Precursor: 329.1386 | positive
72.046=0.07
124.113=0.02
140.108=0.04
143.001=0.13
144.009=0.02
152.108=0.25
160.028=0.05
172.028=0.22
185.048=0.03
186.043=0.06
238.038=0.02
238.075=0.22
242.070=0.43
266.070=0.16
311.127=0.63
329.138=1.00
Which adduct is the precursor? [M+H]+. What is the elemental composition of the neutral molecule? C14H21ClN4O3. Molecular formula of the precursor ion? C14H22ClN4O3+. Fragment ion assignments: 311.127 C14H20ClN4O2+; 242.070 C10H13ClN3O2+; 238.075 C11H13ClN3O+; 172.028 C6H7ClN3O+; 152.108 C9H14NO+. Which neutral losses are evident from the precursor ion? H2O (water) to 311.127. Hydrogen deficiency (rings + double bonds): 6. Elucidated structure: OC1(CC(=O)N(C)C)CCCN(c2nc(OC)ncc2Cl)C1. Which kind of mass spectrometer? Bruker timsTOF Pro 2. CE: stepped 20/40/60 eV. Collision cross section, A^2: 171.4.
